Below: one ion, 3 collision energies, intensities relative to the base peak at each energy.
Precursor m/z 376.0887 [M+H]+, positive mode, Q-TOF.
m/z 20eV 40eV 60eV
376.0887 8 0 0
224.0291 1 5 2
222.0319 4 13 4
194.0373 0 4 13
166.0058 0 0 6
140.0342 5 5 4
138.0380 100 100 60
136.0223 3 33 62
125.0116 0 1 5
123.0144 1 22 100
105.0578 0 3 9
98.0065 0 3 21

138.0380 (C7H8NS+) rules the low-energy spectrum, and 123.0144 (C6H5NS+) rules the high-energy one.
1. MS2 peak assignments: 222.0319 C11H9ClNO2+, 194.0373 C10H9ClNO+, 138.0380 C7H8NS+, 136.0223 C7H6NS+, 123.0144 C6H5NS+, 98.0065 C4H4NS+
2. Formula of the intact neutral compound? C18H18ClN3O2S
3. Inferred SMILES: O=C(NC(c1nccs1)C1CC1)c1cc(N2CCCC2=O)ccc1Cl
4. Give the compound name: 2-chloro-N-[cyclopropyl(1,3-thiazol-2-yl)methyl]-5-(2-oxopyrrolidin-1-yl)benzamide
